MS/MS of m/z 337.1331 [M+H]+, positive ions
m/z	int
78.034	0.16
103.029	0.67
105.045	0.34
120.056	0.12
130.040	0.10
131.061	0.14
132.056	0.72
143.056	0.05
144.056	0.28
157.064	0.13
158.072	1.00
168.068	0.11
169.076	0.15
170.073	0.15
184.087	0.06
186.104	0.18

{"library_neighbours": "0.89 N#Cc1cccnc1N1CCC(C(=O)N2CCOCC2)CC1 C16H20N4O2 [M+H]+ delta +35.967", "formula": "C15H20N4O3S", "fragments": "186.104 C11H12N3+, 169.076 C11H9N2+, 158.072 C9H8N3+, 144.056 C8H6N3+, 132.056 C7H6N3+, 105.045 C6H5N2+, 103.029 C6H3N2+, 78.034 C5H4N+", "smiles": "N#Cc1cccnc1N1CCCC(S(=O)(=O)N2CCOCC2)C1", "instrument": "Bruker timsTOF Pro 2", "collision_energy": "60 eV", "ccs": "173.7"}
